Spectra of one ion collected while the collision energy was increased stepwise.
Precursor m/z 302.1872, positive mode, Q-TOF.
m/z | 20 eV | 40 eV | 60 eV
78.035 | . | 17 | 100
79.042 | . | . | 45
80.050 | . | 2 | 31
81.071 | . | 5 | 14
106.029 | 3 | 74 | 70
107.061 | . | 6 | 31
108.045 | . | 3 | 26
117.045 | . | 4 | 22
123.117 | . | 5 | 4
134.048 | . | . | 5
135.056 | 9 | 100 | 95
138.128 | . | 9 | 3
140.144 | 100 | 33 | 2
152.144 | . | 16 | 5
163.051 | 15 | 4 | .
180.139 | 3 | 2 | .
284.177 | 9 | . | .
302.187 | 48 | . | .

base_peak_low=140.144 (C9H18N+); base_peak_high=78.035 (C5H4N+)
Adduct: [M+H]+
Fragments: 163.051 C8H7N2O2+; 152.144 C10H18N+; 140.144 C9H18N+; 135.056 C7H7N2O+; 117.045 C7H5N2+; 108.045 C6H6NO+; 107.061 C6H7N2+; 106.029 C6H4NO+
Formula: C17H23N3O2
Smiles: CC1(C)CN(C(=O)CNC(=O)c2cccnc2)C2CCCC21
